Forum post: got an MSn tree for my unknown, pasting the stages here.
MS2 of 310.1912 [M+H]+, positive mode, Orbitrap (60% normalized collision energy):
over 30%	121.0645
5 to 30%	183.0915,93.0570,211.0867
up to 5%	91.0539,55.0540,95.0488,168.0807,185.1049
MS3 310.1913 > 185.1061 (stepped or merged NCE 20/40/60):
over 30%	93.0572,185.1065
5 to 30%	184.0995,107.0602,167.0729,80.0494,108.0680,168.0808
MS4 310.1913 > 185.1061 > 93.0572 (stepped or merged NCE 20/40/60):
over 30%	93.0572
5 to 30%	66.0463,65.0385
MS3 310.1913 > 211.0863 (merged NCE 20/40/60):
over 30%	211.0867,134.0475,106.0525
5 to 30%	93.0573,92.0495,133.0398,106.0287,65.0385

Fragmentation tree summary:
C19H24N3O+ -(C7H11NO)-> C12H13N2+ -(C6H6N)-> C6H7N+
C19H24N3O+ -(C6H13N)-> C13H11N2O+
Formula	C19H23N3O
Smiles	O=C(Nc1ccc(Nc2ccccc2)cc1)NC1CCCCC1
Name	N-(4-anilinophenyl)-N'-cyclohexylurea
